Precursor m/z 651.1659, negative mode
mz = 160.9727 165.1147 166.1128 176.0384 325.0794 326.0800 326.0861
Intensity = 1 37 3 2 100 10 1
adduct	[2M-H]-
neutral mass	326.0871
formula	C13H18N4O2S2
groups	tertiary amine, sulfonamide, piperazine, thiophene, imidazole
name	2-(1H-imidazol-2-yl)-1-methyl-4-[(5-methylthiophen-2-yl)sulfonyl]piperazine
smiles	Cc1ccc(S(=O)(=O)N2CCN(C)C(c3ncc[nH]3)C2)s1
instrument	Bruker timsTOF Pro 2
collision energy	40 eV
ccs	222.0
